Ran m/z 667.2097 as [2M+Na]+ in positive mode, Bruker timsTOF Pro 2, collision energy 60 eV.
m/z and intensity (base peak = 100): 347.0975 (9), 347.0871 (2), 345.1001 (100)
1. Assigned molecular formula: C14H18N4O3S
